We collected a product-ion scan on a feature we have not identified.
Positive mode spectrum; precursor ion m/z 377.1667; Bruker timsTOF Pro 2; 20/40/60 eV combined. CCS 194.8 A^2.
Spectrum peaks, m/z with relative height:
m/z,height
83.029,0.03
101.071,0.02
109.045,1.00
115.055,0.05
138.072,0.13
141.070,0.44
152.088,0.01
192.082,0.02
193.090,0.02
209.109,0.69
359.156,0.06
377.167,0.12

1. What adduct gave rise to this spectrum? [M+H]+
2. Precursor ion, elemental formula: C23H22FN2O2+
3. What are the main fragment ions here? 359.156 C23H20FN2O+; 209.109 C11H14FN2O+; 141.070 C11H9+; 138.072 C8H9FN+; 115.055 C9H7+; 109.045 C7H6F+
4. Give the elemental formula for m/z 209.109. C11H14FN2O+
5. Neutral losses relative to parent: H2O (water) to 359.156
6. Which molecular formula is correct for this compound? C23H21FN2O2
7. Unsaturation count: 14
8. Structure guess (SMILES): c12ccccc1cc(CC(=O)NC1CCN(Cc3ccc(F)cc3)C1=O)cc2
